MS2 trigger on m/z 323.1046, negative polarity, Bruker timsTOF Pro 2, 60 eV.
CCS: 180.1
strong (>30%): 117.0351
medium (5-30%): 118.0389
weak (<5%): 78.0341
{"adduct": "[M-H]-", "formula": "C18H16N2O4", "fragments": "117.0351 C8H5O-", "smiles": "C(CC(=O)O)N(Cc1cccnc1)C(=O)c1coc2ccccc12"}
